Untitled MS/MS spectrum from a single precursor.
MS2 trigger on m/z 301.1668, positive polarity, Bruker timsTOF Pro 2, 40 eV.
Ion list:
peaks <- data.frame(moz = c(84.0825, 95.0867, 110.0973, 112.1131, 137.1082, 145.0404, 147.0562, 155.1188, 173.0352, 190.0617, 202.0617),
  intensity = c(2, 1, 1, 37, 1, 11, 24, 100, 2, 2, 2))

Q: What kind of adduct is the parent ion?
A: [M+H]+
Q: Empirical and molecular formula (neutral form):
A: C16H20N4O2
Q: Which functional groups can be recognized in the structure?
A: amide, secondary amine, benzene ring, piperidine, pyrimidine
Q: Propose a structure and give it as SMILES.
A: c12ccccc1nc(C(=O)NCCC1CCNCC1)[nH]c2=O
Q: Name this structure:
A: 4-oxo-N-[2-(piperidin-4-yl)ethyl]-3,4-dihydroquinazoline-2-carboxamide
